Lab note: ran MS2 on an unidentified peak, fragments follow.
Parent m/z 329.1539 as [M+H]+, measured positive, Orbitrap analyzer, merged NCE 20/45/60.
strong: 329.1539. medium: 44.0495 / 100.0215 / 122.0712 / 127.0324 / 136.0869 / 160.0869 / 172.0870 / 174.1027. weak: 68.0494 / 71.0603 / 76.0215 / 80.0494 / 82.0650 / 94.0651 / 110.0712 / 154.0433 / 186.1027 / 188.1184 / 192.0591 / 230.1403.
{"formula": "C16H20N6S", "smiles": "Cc1ccnc(N2CC3CN(c4nc(C5CC5)ns4)CC3C2)n1"}
